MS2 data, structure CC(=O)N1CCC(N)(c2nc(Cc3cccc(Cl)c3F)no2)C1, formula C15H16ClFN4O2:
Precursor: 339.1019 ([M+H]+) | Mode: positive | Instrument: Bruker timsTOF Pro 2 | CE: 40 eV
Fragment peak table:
68.0496=3 C4H6N+
85.0760=100 C4H9N2+
98.0602=6 C5H8NO+
127.0868=21 C6H11N2O+
143.0062=25 C7H5ClF+
150.0593=7 C8H7FN2+
Ion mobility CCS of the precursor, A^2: 165.5
